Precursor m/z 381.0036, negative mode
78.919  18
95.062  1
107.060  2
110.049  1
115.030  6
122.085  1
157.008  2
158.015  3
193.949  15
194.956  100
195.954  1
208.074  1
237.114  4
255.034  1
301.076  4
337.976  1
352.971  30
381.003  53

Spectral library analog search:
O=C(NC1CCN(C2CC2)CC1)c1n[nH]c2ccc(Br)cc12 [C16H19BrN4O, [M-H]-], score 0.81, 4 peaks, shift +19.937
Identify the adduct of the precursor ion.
[M-H]-
Formula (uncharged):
C14H15BrN4O2S
From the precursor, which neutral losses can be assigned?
C2H4 (ethylene) to 352.971; BrH (hydrogen bromide) to 301.076
Are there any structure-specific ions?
78.919 = bromide
Tentative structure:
CCn1nc(C)c(S(=O)(=O)Nc2cc(Br)ccc2C#N)c1C
Which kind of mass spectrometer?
Bruker timsTOF Pro 2
Which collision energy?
40 eV
Collision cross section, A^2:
175.7
